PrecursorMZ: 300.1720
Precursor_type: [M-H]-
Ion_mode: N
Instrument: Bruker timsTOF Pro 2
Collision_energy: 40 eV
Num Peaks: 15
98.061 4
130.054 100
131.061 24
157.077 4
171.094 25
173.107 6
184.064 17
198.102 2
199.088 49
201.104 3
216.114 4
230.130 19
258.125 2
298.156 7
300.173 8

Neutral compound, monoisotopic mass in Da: 301.1790
Best-fit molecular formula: C17H23N3O2
Propose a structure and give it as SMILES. CC(C)(Cc1nc2ccccc2[nH]1)C(=O)NCC(O)C1CC1
Identity: 3-(1H-1,3-benzodiazol-2-yl)-N-(2-cyclopropyl-2-hydroxyethyl)-2,2-dimethylpropanamide
